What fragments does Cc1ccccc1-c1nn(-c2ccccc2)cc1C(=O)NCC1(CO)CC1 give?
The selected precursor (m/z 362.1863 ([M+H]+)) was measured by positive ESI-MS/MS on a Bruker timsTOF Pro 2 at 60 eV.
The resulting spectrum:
high	77.039 [C6H5+]; 103.055; 104.050; 117.058; 130.066; 216.081 [C16H10N+]; 217.088 [C16H11N+]; 218.086 [C15H10N2+]; 231.092 [C16H11N2+]; 232.100 [C16H12N2+]; 233.107 [C16H13N2+]
mid	116.050
Ion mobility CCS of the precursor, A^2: 191.5
